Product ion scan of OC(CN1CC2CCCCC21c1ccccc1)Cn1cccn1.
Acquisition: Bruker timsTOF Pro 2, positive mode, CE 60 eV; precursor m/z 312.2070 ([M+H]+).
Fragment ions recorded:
**TALL** 125.0713 91.0545
**MEDIUM** 129.0707 128.0625 127.0545 115.0549 111.0554 107.0606 95.0610 86.0600 81.0448 69.0447
**SHORT** 117.0705 77.0388 67.0547
Collision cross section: 169.6
